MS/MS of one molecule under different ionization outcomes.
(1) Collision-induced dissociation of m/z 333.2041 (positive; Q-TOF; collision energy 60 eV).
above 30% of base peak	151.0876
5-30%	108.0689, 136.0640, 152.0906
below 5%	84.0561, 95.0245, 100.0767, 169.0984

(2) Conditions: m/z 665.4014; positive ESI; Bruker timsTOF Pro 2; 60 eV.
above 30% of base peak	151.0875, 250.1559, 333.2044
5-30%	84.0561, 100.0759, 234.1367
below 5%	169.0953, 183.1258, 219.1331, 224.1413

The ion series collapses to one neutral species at 332.1968 from 333.2041 as [M+H]+; 332.1971 from 665.4014 as [2M+H]+.
{"formula": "C16H24N6O2", "fragments": "from the [2M+H]+ precursor, 333.2044 C16H25N6O2+, 250.1559 C13H20N3O2+, 151.0875 C8H11N2O+, 100.0759 C5H10NO+, 84.0561 C3H6N3+", "smiles": "COC1CC(c2nncn2C)N(C(=O)c2cc(C(C)(C)C)n[nH]2)C1"}
